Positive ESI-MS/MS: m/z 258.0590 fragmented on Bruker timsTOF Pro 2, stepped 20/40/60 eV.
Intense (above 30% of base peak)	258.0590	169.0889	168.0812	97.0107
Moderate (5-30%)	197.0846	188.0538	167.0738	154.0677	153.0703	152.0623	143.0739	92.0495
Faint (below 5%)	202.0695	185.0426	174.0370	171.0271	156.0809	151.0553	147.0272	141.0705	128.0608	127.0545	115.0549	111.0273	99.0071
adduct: [M+H-CH3OH]+
neutral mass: 289.0773
precursor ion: C14H12NO2S+
fragments: 111.0273 C6H7S+; 97.0107 C5H5S+; 92.0495 C6H6N+
formula: C15H15NO3S
rdbe: 9
groups: ester, amide, methoxy, benzene ring, thiophene
smiles: COC(=O)c1cccc(NC(=O)CCc2cccs2)c1
name: methyl 3-[3-(thiophen-2-yl)propanamido]benzoate
